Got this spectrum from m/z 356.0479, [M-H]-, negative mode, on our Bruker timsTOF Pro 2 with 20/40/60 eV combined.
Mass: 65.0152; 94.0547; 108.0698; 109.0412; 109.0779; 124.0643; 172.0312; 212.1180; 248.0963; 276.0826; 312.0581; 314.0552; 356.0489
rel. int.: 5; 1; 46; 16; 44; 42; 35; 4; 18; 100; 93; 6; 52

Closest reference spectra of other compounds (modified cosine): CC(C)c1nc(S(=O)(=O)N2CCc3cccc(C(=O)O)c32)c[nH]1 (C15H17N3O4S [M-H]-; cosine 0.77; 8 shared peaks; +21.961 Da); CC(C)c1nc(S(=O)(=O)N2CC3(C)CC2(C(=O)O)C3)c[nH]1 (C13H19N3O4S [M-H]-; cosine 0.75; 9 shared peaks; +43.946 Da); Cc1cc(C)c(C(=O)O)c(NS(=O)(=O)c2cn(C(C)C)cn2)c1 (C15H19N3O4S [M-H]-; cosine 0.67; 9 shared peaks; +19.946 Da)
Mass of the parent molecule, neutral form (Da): 357.0550
Which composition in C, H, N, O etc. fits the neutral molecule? C14H16ClN3O4S
Best-matching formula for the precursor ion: C14H15ClN3O4S-
Which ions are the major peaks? 312.0581 C13H15ClN3O2S-, 276.0826 C13H14N3O2S-, 109.0779 C6H9N2-, 108.0698 C6H8N2-, 65.0152 C3HN2-
Q: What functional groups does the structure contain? carboxylic acid, aniline nitrogen, sulfonamide, benzene ring, imidazole, aryl chloride
Give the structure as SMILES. Cc1cc(Cl)c(C(=O)O)cc1NS(=O)(=O)c1c[nH]c(C(C)C)n1
